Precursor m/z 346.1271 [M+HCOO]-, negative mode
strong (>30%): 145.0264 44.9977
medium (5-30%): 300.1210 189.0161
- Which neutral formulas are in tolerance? C15H18F3NO2 (-0.2 ppm), C11H24ClNO6 (-1.1 ppm), C7H21Cl2N9 (-2.7 ppm), C12H25ClFNO2S (+3.5 ppm); 18 CHNOPSFCl formulas within 5 ppm
- What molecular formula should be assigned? C15H18F3NO2
- Major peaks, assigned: 300.1210 C15H17F3NO2-, 145.0264 C7H4F3-
- DBE: 6
- Give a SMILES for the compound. CC1(CNC(=O)c2cccc(C(F)(F)F)c2)CCOCC1
- Any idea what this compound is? N-[(4-methyloxan-4-yl)methyl]-3-(trifluoromethyl)benzamide
- Instrument: Orbitrap ID-X
- Collision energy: NCE 60
